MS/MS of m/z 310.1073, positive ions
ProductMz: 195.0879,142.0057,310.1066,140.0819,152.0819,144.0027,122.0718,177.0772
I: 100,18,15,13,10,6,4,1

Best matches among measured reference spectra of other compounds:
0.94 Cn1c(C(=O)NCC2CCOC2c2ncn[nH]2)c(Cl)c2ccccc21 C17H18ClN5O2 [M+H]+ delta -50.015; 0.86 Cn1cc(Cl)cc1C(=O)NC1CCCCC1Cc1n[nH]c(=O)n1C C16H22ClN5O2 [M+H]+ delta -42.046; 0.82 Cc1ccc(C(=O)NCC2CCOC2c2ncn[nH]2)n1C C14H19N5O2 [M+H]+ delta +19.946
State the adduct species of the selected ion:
[M+H]+
Anyone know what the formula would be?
C13H16ClN5O2
Q: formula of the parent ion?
C13H17ClN5O2+
Which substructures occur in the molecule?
amide; aryl chloride
Give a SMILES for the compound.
Cn1cc(Cl)cc1C(=O)NCC1CCOC1c1ncn[nH]1
Which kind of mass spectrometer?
Bruker timsTOF Pro 2
Collision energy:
20 eV
Collision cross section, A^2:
171.8
